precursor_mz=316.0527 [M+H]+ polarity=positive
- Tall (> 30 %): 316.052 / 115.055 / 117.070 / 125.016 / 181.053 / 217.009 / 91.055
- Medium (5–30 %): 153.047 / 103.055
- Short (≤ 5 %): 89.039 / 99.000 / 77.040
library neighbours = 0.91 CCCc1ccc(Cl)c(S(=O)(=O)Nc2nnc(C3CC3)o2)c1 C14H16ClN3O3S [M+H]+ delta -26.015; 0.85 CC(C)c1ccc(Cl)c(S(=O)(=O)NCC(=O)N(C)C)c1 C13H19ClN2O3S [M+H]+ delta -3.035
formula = C12H14ClN3O3S
precursor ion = C12H15ClN3O3S+
smiles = Cc1nnc(NS(=O)(=O)c2cc(C(C)C)ccc2Cl)o1
instrument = Bruker timsTOF Pro 2
collision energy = 20/40/60 eV combined
ccs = 243.9
